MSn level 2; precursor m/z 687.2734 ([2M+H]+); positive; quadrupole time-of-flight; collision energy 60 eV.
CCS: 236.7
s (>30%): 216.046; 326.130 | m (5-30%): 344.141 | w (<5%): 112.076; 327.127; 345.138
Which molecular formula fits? C18H18FN3O3
Top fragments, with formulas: 344.141 C18H19FN3O3+, 326.130 C18H17FN3O2+
What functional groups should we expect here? amide; lactam; benzene ring; pyridine; aryl fluoride
What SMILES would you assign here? O=C1CCCC(CNC(=O)c2ccc(Oc3ccccc3F)nc2)N1
Known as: 6-(2-fluorophenoxy)-N-{[(2R)-6-oxopiperidin-2-yl]methyl}pyridine-3-carboxamide
